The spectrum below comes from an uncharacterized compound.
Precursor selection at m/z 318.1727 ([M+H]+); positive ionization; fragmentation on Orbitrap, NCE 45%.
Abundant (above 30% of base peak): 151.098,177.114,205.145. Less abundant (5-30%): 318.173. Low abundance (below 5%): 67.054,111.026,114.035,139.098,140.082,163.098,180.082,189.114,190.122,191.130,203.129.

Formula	C16H20FN5O
Smiles	CN(C)c1ccnc(N2CCC(COc3ccc(F)cn3)C2)n1
Name	2-(3-{[(5-fluoropyridin-2-yl)oxy]methyl}pyrrolidin-1-yl)-N,N-dimethylpyrimidin-4-amine
